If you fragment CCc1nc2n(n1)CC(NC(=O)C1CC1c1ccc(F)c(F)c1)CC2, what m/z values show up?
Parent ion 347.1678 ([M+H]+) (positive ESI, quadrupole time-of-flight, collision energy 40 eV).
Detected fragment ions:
mass:347.169 relInt:146 label:C18H21F2N4O+, mass:181.047 relInt:340 label:C10H7F2O+, mass:168.115 relInt:288, mass:167.130 relInt:140, mass:163.036 relInt:198 label:C10H5F2+, mass:153.052 relInt:303 label:C9H7F2+, mass:150.103 relInt:999, mass:133.046 relInt:96
